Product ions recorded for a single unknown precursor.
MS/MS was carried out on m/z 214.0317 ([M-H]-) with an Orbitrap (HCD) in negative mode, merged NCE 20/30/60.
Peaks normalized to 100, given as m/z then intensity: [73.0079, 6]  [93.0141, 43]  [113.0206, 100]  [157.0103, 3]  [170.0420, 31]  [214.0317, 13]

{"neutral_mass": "215.0394", "precursor_ion": "C9H6F2NO3-", "fragments": "170.0420 C8H6F2NO-, 113.0206 C6H3F2-, 93.0141 C6H2F-, 73.0079 C6H-", "neutral_losses": "CO2 (carbon dioxide) to 170.0420", "formula": "C9H7F2NO3", "rdbe": "6", "groups": "carboxylic acid, amide, benzene ring, aryl fluoride", "smiles": "Fc1cc(C(=O)NCC(=O)O)ccc1F"}
